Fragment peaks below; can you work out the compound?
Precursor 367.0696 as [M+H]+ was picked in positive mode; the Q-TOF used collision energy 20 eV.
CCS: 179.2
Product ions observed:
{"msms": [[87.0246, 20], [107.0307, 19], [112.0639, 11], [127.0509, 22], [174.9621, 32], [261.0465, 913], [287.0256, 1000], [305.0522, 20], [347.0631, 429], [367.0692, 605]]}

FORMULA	C14H17ClF2N2O3S
SMILES	CC(F)(F)CC(=O)N1CCN(S(=O)(=O)c2cccc(Cl)c2)CC1
